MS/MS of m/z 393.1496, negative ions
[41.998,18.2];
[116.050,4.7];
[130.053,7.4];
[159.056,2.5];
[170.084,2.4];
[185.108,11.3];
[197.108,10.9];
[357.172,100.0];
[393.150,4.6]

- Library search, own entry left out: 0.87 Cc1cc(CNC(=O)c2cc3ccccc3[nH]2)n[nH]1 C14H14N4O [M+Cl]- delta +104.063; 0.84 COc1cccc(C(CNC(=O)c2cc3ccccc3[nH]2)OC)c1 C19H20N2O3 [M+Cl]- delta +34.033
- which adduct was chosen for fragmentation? [M+Cl]-
- Possible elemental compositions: C22H22N4O (+2.3 ppm), C18H27FO6 (+2.9 ppm), C12H20F2N10O (+3.5 ppm), C22H30S2 (+3.6 ppm); 30 CHNOPSFCl formulas within 5 ppm
- Give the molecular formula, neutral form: C22H22N4O
- Identify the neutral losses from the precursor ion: ClH (hydrogen chloride) to 357.172
- What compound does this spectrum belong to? 4-{4-[(1H-1,3-benzodiazol-2-yl)methyl]piperidine-1-carbonyl}-3-methylbenzonitrile
- Which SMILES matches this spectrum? Cc1cc(C#N)ccc1C(=O)N1CCC(Cc2nc3ccccc3[nH]2)CC1
- MS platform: Orbitrap ID-X
- Which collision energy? NCE 15/20/60 merged
